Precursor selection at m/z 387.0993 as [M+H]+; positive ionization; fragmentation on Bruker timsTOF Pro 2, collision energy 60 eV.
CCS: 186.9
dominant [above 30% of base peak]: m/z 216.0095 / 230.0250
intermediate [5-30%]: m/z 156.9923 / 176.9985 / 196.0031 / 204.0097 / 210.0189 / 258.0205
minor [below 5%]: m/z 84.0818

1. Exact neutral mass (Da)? 386.0912
2. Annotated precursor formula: C17H18F3N2O3S+
3. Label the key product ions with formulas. 258.0205 C11H7F3NOS+
4. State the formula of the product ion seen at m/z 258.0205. C11H7F3NOS+
5. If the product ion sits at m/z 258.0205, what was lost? C6H11NO2
6. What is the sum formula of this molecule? C17H17F3N2O3S
7. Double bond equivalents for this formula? 9
8. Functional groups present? carboxylic acid; amide; benzene ring; pyrrolidine; thiazole; trifluoromethyl
9. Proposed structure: FC(F)(F)c1ccc2sc(CCC(=O)N3CCC(C)(C(=O)O)C3)nc2c1
